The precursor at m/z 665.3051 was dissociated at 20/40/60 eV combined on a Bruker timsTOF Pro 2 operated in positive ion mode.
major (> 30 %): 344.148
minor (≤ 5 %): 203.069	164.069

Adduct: [2M+Na]+
Formula: C17H23NO5
Smiles: COc1c(C)cc(C(=O)N2CC(OC)CC2CC(=O)O)cc1C
